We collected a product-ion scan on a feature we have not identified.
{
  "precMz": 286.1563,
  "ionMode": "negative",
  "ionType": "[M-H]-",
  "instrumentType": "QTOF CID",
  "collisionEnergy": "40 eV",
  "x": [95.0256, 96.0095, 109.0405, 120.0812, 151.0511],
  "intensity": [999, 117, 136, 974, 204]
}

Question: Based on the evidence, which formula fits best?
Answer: C16H21N3O2
Question: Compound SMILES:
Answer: CCc1ccccc1NC(=O)CCc1nc(C(C)C)no1
